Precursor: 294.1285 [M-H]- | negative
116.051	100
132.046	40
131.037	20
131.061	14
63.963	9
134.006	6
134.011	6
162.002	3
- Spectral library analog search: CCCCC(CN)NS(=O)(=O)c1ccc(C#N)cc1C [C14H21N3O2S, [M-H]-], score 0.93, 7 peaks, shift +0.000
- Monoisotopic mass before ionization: 295.1354
- Possible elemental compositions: C14H21N3O2S (+1.1 ppm), C9H22ClN7S (+4.0 ppm), C11H19F6NO (-4.4 ppm), C11H20ClF2N5 (-5.9 ppm); 23 CHNOPSFCl formulas within 10 ppm
- Formula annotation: C14H21N3O2S
- Note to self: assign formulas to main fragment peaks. 162.002 C8H4NOS-, 134.006 C7H4NS-, 116.051 C8H6N-, 63.963 O2S-
- Which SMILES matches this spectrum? CCC(CC)(CN)NS(=O)(=O)c1ccc(C#N)cc1C
- Instrument: Bruker timsTOF Pro 2
- Energy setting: 60 eV
- Collision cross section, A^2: 165.8
